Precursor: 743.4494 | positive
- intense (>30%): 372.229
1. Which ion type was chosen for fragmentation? [2M+H]+
2. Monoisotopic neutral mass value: 371.2209
3. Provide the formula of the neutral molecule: C21H29N3O3
4. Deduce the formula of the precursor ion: C42H59N6O6+
5. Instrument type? Bruker timsTOF Pro 2
6. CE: 20 eV
7. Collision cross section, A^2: 271.8
